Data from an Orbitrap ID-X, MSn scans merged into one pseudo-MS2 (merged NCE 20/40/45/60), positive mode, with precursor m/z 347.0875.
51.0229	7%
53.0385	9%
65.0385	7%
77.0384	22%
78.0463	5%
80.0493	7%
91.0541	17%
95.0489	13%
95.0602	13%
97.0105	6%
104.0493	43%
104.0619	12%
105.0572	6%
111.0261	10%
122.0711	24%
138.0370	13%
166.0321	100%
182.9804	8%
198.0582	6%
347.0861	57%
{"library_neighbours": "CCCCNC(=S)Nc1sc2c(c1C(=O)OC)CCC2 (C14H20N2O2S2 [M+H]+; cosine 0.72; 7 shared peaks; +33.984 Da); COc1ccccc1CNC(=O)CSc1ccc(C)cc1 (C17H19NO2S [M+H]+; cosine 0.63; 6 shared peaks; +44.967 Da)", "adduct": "[M+H]+", "formula": "C17H18N2O2S2", "precursor_ion": "C17H19N2O2S2+", "fragments": "166.0321 C8H8NOS+; 104.0493 C7H6N+; 77.0384 C6H5+", "rdbe": "10", "groups": "ester, methoxy, benzene ring, thiophene", "smiles": "COC(=O)c1c(NC(=S)NCc2ccccc2)sc2c1CCC2"}
